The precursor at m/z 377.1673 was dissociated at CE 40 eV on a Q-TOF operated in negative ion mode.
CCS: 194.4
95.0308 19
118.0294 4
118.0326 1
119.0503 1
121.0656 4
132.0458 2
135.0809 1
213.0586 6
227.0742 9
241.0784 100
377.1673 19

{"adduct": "[M-H]-", "neutral_mass": "378.1744", "formula": "C23H23FN2O2", "fragments": "241.0784 C14H10FN2O-; 121.0656 C8H9O-; 118.0294 C7H4NO-; 95.0308 C6H4F-", "smiles": "COc1cc(CNCc2cccc(NC(=O)c3ccc(F)cc3)c2)ccc1C"}
